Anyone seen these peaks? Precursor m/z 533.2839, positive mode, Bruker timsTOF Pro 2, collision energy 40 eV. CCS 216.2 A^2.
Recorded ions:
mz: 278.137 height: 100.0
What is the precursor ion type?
[2M+Na]+
Best-fit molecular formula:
C13H21NO4
Best-matching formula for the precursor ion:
C26H42N2NaO8+
